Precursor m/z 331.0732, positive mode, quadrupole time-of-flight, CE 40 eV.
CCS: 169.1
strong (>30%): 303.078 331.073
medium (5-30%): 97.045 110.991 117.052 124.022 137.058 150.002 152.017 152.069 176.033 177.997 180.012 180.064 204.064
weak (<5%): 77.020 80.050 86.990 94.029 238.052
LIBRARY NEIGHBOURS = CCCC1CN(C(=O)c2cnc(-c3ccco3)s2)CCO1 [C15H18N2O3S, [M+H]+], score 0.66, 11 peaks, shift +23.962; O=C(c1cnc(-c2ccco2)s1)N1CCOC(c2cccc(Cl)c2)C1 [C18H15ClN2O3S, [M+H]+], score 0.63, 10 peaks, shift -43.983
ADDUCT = [M+H]+
NEUTRAL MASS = 330.0650
FORMULA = C14H13F3N2O2S
PRECURSOR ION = C14H14F3N2O2S+
RDBE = 8
SMILES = O=C(c1cnc(-c2ccco2)s1)N1CCCC(C(F)(F)F)C1
